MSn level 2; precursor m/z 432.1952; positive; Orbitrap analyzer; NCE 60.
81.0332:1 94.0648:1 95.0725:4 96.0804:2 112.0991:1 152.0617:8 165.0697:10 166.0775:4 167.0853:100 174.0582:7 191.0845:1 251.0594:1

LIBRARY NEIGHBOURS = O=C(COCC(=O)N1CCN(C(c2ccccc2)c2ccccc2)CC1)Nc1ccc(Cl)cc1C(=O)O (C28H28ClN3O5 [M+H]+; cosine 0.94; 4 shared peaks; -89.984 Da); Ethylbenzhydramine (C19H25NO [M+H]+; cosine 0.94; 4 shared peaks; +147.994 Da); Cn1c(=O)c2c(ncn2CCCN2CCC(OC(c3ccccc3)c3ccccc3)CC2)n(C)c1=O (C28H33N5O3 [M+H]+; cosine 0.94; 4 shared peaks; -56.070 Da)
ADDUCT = [M+H]+
FORMULA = C22H29N3O4S
SMILES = COC1(CNC(=O)NC(c2ccccc2)c2ccccc2)CCN(S(C)(=O)=O)CC1
